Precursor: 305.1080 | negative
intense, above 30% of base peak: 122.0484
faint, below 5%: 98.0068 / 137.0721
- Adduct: [M-H]-
- What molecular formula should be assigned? C14H18N4O2S
- Anyone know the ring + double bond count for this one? 8
- Can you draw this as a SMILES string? c1(C)cnc(C(C)NC(=O)Nc2ccc(OC)nc2C)s1
- MS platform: Bruker timsTOF Pro 2
- Energy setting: 40 eV
- CCS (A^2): 179.0
